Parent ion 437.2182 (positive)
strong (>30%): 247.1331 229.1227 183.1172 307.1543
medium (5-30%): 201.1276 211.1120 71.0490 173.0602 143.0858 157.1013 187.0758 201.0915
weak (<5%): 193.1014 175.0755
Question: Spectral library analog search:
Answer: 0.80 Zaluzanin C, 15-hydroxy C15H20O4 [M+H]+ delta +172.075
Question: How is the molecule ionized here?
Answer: [M+H]+
Question: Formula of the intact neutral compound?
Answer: C23H32O8
Question: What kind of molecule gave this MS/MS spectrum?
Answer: Terpene lactones
Question: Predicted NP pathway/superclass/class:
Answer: Terpenoids / Sesquiterpenoids / Germacrane sesquiterpenoids
Question: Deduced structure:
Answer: C=C1C(=O)OC2CC(COC(=O)C(C)C)=C(C(C)CCCOC(C)=O)C(OC(C)=O)C12
Question: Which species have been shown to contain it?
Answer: Eriophyllum lanatum
Question: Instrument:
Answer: Orbitrap ID-X
Question: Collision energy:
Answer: NCE 20
